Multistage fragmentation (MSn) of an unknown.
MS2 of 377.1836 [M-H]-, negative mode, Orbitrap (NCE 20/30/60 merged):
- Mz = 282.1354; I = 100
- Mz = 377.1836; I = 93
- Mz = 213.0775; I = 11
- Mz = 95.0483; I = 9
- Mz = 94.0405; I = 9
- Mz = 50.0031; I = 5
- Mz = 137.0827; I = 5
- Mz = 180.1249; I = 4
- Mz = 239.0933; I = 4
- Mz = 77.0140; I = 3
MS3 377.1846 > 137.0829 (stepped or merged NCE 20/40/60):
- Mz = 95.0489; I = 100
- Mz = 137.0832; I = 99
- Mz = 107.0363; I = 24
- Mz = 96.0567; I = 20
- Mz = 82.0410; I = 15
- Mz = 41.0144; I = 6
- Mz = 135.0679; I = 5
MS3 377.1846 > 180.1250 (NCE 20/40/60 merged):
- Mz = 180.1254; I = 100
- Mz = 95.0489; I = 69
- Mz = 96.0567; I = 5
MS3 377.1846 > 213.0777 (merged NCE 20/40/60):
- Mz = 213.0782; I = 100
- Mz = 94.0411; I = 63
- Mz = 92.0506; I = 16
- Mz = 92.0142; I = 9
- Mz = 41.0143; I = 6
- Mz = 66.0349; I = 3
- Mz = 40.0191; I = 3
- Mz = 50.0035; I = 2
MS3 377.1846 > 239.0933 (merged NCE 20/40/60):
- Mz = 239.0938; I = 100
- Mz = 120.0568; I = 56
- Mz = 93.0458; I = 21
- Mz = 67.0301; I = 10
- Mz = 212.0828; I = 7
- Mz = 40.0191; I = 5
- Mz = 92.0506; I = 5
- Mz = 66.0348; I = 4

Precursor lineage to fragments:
C19H21N8O- -(C13H12N4O)-> C6H9N4-
C19H21N8O- -(C11H7N3O)-> C8H14N5-
C19H21N8O- -(C8H12N4)-> C11H9N4O-
C19H21N8O- -(C6H10N4)-> C13H11N4O-
FORMULA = C19H22N8O
NAME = 6-{4-[(5-methyl-1H-1,2,4-triazol-3-yl)methyl]piperazin-1-yl}-N-phenylpyridazine-3-carboxamide
SMILES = [nH]1nc(CN2CCN(c3ccc(C(=O)Nc4ccccc4)nn3)CC2)nc1C
